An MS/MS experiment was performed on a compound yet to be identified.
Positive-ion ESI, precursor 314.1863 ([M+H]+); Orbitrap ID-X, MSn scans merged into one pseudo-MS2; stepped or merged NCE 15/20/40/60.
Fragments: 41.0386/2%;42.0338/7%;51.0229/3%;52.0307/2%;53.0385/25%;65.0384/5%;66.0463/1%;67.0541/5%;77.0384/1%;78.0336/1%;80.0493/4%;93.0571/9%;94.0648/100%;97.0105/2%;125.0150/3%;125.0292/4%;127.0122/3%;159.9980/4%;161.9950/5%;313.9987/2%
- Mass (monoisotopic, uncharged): 313.1790
- Elemental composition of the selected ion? C18H24N3O2+
- Identify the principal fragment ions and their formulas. 94.0648 C6H8N+; 93.0571 C6H7N+; 53.0385 C4H5+
- What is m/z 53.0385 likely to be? C4H5+
- Loss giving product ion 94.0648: C12H16N2O2
- Empirical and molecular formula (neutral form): C18H23N3O2
- Number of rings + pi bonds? 9
- Structural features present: amide, methoxy, tertiary amine, benzene ring, piperazine
- Structure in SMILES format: COc1ccc(C(=O)N2CCN(Cc3cccn3C)CC2)cc1
